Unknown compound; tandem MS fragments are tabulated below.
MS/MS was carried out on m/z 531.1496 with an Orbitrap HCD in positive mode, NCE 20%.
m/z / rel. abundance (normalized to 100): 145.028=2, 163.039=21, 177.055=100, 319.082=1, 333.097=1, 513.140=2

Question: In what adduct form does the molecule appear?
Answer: [M+H]+
Question: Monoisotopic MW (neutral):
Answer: 530.1424
Question: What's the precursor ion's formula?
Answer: C26H27O12+
Question: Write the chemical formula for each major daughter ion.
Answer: 177.055 C10H9O3+; 163.039 C9H7O3+
Question: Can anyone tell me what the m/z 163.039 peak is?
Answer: C9H7O3+
Question: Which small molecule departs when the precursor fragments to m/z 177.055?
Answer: C16H18O9
Question: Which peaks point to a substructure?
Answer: 163.039 = caffeoyl acylium
Question: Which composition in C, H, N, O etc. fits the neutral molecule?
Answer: C26H26O12
Question: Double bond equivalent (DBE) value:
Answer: 14
Question: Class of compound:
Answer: Organic oxygen compounds > Organooxygen compounds > Alcohols and polyols
Question: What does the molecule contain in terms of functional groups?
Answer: carboxylic acid, ester, phenol, alcohol, methoxy, benzene ring
Question: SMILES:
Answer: COc1ccc(C=CC(=O)OC2C(O)CC(O)(C(=O)O)CC2OC(=O)C=Cc2ccc(O)c(O)c2)cc1O
